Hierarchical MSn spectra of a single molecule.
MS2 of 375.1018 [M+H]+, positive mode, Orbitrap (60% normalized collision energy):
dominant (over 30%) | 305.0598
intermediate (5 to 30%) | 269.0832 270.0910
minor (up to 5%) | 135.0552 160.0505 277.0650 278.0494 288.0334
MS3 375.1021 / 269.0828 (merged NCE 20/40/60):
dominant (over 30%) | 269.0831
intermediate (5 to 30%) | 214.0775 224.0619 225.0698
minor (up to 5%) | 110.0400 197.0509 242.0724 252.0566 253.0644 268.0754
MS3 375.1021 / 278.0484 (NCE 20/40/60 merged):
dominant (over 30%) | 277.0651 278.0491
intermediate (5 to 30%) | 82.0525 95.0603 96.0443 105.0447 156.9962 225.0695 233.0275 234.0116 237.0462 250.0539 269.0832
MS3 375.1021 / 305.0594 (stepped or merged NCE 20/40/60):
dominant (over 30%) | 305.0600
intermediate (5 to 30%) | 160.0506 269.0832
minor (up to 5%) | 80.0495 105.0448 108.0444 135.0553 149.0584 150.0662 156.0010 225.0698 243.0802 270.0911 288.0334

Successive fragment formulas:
C18H17ClFN4O2+, minus C4H7ClO gives C14H10FN4O+
C18H17ClFN4O2+, minus CH7FO2 gives C17H10ClN4+
1. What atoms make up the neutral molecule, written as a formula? C18H16ClFN4O2
2. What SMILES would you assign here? Nc1cc2c(Nc3ccc(F)c(Cl)c3)ncnc2cc1OC1CCOC1
